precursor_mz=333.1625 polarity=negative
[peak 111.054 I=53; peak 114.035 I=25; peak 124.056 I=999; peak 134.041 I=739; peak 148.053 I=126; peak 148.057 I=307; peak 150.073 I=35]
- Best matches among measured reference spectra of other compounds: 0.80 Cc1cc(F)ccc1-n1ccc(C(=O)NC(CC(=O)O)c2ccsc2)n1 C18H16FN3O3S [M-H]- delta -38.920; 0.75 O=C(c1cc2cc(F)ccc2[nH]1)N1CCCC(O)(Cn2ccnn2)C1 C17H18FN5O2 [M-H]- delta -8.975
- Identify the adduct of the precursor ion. [M-H]-
- Identify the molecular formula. C18H23FN2O3
- What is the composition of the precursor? C18H22FN2O3-
- Write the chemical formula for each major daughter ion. 150.073 C9H9FN-, 148.057 C9H7FN-, 148.053 C9H8O2-, 134.041 C8H5FN-, 124.056 C7H7FN-
- Notes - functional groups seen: carboxylic acid; lactam; tertiary amine; benzene ring; piperidine; aryl fluoride
- What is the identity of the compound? 1'-(4-fluoro-2-methylphenyl)-2'-oxo-[1,3'-bipiperidine]-3-carboxylic acid
- Best-matching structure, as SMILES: Cc1cc(F)ccc1N1CCCC(N2CCCC(C(=O)O)C2)C1=O
- MS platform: Bruker timsTOF Pro 2
- CE: 60 eV
- Collision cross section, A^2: 179.1
